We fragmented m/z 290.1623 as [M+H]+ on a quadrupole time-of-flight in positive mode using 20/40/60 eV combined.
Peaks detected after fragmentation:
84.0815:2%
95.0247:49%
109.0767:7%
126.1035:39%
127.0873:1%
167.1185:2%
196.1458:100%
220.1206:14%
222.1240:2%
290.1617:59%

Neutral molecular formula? C14H19N5O2
Structural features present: amide; piperidine; imidazole
Substance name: 1-(1H-imidazole-5-carbonyl)-3-[5-(propan-2-yl)-1,2,4-oxadiazol-3-yl]piperidine
Structure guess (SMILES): CC(C)c1nc(C2CCCN(C(=O)c3cnc[nH]3)C2)no1
